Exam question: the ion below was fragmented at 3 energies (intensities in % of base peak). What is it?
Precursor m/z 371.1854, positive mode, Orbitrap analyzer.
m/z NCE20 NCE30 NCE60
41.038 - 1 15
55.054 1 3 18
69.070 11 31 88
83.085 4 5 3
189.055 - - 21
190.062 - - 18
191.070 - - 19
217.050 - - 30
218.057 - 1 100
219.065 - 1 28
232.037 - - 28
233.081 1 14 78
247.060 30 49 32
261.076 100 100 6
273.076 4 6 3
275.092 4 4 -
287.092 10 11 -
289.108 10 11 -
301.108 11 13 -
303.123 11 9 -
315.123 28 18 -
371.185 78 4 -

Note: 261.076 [C14H13O5+] is the top peak at low CE, replaced by 218.057 [C12H10O4+] once the energy is high.
What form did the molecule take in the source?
[M+H]+
List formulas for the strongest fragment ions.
315.123 C18H19O5+, 303.123 C17H19O5+, 301.108 C17H17O5+, 289.108 C16H17O5+, 287.092 C16H15O5+, 261.076 C14H13O5+, 247.060 C13H11O5+, 233.081 C13H13O4+
Which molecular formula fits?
C22H26O5
Best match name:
Furaquinocin C
Suggested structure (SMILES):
C1(OC)=C(C)C(=O)c2c(cc(O)c3c2OC(C)C3(C)CCC=C(C)C)C1=O
